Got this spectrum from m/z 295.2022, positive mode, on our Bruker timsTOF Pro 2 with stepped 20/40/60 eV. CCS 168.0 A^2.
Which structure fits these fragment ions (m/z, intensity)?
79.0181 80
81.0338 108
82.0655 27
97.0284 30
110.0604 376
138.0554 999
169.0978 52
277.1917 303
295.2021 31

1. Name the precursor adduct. [M+H]+
2. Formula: C16H26N2O3
3. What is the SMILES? CNC(=O)c1ccc(CN(C)CC2(O)CCC(C)CC2)o1
